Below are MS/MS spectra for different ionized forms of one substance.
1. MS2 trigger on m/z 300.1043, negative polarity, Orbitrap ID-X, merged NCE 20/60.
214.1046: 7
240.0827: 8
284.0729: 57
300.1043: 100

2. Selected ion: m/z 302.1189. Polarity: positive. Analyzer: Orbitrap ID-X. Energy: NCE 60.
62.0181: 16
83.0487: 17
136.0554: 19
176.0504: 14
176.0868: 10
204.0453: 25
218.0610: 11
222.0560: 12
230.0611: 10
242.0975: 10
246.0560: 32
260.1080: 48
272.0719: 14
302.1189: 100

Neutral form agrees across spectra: 301.1116 from 300.1043 as [M-H]-; 301.1116 from 302.1189 as [M+H]+.
{"formula": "C17H16FNO3", "fragments": "from the [M+H]+ precursor, 272.0719 C15H11FNO3+; 260.1080 C15H15FNO2+; 246.0560 C13H9FNO3+; 204.0453 C11H7FNO2+; 83.0487 C5H7O+", "smiles": "CC1(C)CC(=O)c2c(O)cc(=O)n(-c3ccc(F)cc3)c2C1"}
